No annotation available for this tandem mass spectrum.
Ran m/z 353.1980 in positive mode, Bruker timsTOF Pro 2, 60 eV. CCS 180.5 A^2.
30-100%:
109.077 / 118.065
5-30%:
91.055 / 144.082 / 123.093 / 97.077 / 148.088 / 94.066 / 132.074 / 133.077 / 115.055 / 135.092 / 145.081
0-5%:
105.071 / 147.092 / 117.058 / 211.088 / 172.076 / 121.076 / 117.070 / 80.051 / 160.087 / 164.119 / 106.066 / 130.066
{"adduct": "[M+H]+", "formula": "C20H24N4O2", "smiles": "Cc1ccc(-c2cc(CNC3CCOC3c3cn(C)nc3C)on2)cc1", "name": "(2R,3S)-2-(1,3-dimethyl-1H-pyrazol-4-yl)-N-{[3-(4-methylphenyl)-1,2-oxazol-5-yl]methyl}oxolan-3-amine"}
